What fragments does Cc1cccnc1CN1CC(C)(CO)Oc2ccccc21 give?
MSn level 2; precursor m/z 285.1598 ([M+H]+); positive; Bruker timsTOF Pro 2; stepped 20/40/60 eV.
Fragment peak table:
**WEAK, <5%** 80.0505 [C5H6N+] / 106.0659 [C7H8N+] / 120.0817 [C8H10N+] / 122.0611 [C7H8NO+] / 133.0535 [C8H7NO+] / 146.0611 [C9H8NO+] / 160.0762 [C10H10NO+] / 227.1185 [C14H15N2O+] / 267.1504 [C17H19N2O+]
**MEDIUM, 5-30%** 107.0739 [C7H9N+] / 109.0532 [C6H7NO+] / 120.0451 [C7H6NO+] / 148.0767 [C9H10NO+] / 255.1501 [C16H19N2O+]
**STRONG, >30%** 179.0950 [C10H13NO2+] / 285.1613 [C17H21N2O2+]
CCS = 163.1
